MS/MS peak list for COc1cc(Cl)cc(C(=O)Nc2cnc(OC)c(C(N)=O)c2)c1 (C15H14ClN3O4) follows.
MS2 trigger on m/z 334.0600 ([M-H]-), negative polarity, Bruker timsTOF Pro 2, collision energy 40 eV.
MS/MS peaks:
medium [5–30 %]	135.020; 319.037
large [> 30 %]	178.026
